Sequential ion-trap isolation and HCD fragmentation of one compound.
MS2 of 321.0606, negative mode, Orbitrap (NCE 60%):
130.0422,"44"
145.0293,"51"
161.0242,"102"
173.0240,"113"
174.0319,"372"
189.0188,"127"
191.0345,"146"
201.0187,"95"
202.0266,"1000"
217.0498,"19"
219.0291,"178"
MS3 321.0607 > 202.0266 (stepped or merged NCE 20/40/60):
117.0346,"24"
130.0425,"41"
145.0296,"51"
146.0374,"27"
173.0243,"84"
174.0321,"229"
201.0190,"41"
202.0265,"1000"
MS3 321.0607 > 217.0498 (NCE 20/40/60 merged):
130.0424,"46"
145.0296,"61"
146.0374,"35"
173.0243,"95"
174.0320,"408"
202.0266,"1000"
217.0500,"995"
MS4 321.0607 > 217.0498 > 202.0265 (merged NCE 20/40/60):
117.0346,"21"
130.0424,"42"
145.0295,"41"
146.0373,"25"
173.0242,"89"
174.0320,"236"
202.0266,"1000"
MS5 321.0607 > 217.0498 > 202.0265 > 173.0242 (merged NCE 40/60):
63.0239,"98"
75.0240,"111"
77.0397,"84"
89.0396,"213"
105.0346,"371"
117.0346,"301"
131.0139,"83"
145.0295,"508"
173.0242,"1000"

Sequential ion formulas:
C15H13O8- -(C4H7O4)-> C11H6O4-
C15H13O8- -(C3H4O4)-> C12H9O4- -(CH3)-> C11H6O4- -(CHO)-> C10H5O3-
{"adduct": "[M-H]-", "formula": "C15H14O8", "smiles": "COC(=O)c1c(O)c(O)cc2oc3c(c(=O)c12)COC(C)(O)C3"}
